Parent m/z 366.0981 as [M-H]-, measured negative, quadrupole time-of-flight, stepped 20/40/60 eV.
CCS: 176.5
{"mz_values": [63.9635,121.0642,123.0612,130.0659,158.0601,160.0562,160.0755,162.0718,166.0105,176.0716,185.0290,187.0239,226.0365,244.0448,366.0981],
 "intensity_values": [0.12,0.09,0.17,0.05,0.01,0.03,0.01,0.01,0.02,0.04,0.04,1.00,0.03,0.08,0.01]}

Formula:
C18H19F2NO3S
Compound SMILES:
Cc1ccc(CS(=O)(=O)N2CC(O)CC2c2cccc(F)c2)c(F)c1
